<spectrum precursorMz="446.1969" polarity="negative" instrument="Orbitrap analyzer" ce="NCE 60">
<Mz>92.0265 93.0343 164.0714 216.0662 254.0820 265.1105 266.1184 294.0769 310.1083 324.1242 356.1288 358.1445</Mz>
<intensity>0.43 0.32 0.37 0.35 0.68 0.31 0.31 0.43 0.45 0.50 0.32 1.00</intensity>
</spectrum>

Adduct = [M-H]-
Neutral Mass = 447.2046
Fragments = 358.1445 C23H20NO3-; 324.1242 C19H18NO4-; 254.0820 C15H12NO3-
Neutral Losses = C4H8O2 (C4H8O2) to 358.1445
Formula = C27H29NO5
Smiles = CCOc1ccc(C2C(C(=O)OC)=C(C)NC3=C2C(=O)CC(c2ccc(OC)cc2)C3)cc1
Name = methyl 4-(4-ethoxyphenyl)-7-(4-methoxyphenyl)-2-methyl-5-oxo-1,4,5,6,7,8-hexahydroquinoline-3-carboxylate
